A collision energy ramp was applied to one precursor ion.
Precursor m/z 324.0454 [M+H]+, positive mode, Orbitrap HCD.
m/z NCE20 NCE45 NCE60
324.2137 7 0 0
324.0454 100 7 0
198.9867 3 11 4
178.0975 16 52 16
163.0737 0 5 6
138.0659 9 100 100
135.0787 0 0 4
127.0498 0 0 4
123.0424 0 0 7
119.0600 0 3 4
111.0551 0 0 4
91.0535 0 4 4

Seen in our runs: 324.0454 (C12H15BrN5O+) tops the low-energy scan, 138.0659 (C6H8N3O+) tops the high-energy scan.
1. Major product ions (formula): 198.9867 C7H8BrN2+; 178.0975 C9H12N3O+; 138.0659 C6H8N3O+
2. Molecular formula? C12H14BrN5O
3. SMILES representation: COc1cnc(N2CC(Cn3cc(Br)cn3)C2)nc1
